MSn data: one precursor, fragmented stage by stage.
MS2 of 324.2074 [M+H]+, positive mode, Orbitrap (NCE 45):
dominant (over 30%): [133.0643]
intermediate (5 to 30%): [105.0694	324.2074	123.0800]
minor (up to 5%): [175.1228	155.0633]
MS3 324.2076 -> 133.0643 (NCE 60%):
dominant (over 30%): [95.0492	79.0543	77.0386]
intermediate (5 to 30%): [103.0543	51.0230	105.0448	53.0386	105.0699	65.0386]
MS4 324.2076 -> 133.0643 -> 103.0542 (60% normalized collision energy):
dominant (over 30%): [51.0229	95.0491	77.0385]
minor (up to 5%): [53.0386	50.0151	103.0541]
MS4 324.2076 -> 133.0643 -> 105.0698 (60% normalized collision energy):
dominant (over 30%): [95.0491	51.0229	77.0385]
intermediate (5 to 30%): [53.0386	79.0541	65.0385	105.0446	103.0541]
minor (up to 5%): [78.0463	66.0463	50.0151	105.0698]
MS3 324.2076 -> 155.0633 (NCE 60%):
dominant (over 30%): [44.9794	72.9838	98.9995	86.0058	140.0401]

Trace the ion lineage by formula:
C20H26N3O+ -(C11H17N3)-> C9H9O+ -(CH2O)-> C8H7+
C20H26N3O+ -(C11H17N3)-> C9H9O+ -(CO)-> C8H9+
What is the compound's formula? C20H25N3O. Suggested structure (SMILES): Cc1ccc(C)c(C(=O)NCC2CCN(c3ccncc3)CC2)c1.
